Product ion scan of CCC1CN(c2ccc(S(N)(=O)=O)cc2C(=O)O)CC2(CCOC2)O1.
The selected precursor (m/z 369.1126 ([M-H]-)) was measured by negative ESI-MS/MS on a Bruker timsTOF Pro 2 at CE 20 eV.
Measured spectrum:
mass	Height
325.124	1000
172.007	193
369.113	76
239.086	52
225.070	48
267.081	28
237.070	25
Ion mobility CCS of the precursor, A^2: 189.6
